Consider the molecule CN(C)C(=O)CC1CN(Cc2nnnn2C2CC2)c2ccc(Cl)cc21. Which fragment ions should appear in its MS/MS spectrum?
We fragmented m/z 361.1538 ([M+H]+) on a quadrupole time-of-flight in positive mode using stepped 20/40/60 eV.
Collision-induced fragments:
<moz>72.0449 131.0733 143.0734 164.0265 166.0422 178.0421 206.0371 208.0526 251.0950 361.1542</moz>
<intensity>4 6 12 16 34 23 5 8 100 3</intensity>
<label>"C3H6NO+" "C9H9N+" "C10H9N+" "C9H7ClN+" "C9H9ClN+" "C10H9ClN+" "C11H9ClNO+" "C11H11ClNO+" "C13H16ClN2O+" "C17H22ClN6O+"</label>
CCS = 181.2
